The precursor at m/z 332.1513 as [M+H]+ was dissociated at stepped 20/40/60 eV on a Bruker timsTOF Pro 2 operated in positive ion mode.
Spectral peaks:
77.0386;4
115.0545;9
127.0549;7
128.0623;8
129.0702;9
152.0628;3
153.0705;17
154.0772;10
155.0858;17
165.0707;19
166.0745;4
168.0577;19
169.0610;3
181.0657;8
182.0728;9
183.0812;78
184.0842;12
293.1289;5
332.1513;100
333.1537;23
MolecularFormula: C19H17N5O. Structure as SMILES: Cc1cc(NCc2cccc(Oc3ccccc3)c2)n2ncnc2n1.
